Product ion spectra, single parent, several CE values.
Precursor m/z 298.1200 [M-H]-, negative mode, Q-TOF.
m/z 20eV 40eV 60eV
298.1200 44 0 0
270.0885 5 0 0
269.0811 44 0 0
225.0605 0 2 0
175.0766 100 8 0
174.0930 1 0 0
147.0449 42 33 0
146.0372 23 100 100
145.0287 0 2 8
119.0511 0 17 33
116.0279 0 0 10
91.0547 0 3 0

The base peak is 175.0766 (C11H11O2-) when the collision energy is low and 146.0372 (C7H4N3O-) when it is high.
fragments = 269.0811 C14H11N3O3-; 175.0766 C11H11O2-; 147.0449 C9H7O2-; 146.0372 C7H4N3O-; 119.0511 C8H7O-
formula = C16H17N3O3
smiles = CCOc1cccc2c1OCC(C(=O)Nc1cnn(C)c1)=C2
name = 8-ethoxy-N-(1-methyl-1H-pyrazol-4-yl)-2H-chromene-3-carboxamide
